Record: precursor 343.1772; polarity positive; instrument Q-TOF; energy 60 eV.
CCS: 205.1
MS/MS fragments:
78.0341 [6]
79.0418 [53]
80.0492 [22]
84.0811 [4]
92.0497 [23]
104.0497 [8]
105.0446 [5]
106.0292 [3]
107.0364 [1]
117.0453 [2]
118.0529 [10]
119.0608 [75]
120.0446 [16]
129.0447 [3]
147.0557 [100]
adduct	[M+H]+
neutral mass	342.1692
precursor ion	C18H23N4O3+
fragments	147.0557 C8H7N2O+; 119.0608 C7H7N2+; 92.0497 C6H6N+; 80.0492 C5H6N+; 79.0418 C5H5N+
formula	C18H22N4O3
rdbe	10
smiles	CC(C)C(=O)N1CCC(NC(=O)c2cc(-c3ccncc3)on2)CC1
